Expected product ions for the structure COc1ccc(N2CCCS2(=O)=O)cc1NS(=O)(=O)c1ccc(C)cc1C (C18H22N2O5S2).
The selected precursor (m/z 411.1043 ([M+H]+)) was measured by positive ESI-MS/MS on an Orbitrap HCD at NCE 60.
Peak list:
intense (30-100%): 135.055	150.078	163.086	171.055	227.048 | moderate (5-30%): 144.068	157.076	185.071
